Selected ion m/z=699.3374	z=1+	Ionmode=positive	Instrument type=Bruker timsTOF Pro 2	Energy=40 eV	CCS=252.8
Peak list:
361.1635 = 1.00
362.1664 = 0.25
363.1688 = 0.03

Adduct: [2M+Na]+
Formula: C19H22N4O2
Fragments: 361.1635 C19H22N4NaO2+
